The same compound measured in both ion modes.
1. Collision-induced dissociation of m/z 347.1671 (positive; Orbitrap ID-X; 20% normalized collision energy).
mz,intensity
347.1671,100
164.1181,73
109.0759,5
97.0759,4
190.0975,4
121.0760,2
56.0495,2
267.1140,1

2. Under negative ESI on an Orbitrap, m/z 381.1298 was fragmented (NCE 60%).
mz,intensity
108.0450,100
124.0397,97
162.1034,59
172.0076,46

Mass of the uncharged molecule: 346.1598 from 347.1671 as [M+H]+, 346.1604 from 381.1298 as [M+Cl]-.
Elemental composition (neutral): C18H20F2N4O
Interpreted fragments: from the [M+Cl]- precursor, 162.1034 C9H12N3-
SMILES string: O=C(NC(c1ccccc1)C(F)F)N1CCn2nc(C3CC3)cc2C1
